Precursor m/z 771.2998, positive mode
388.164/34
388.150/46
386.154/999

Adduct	[2M+H]+
Formula	C20H23N3O3S
Instrument	Bruker timsTOF Pro 2
Collision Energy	20 eV
Ccs	265.0
